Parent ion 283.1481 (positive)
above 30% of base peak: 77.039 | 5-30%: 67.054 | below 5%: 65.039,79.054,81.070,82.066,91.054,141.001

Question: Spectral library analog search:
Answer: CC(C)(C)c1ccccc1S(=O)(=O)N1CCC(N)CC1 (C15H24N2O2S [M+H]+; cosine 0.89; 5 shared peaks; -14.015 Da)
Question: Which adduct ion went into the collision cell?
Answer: [M+H]+
Question: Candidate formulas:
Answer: C22H18 (-0.1 ppm), C14H22N2O2S (+2.2 ppm), C16H20F2O2 (-8.2 ppm); 21 CHNOPSFCl formulas within 10 ppm
Question: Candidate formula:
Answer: C14H22N2O2S
Question: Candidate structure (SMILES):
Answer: O=S(=O)(NCC1(N)CCCCCC1)c1ccccc1
Question: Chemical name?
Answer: N-[(1-aminocycloheptyl)methyl]benzenesulfonamide
Question: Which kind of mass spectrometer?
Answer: Bruker timsTOF Pro 2
Question: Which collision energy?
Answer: 60 eV
Question: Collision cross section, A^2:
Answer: 167.6
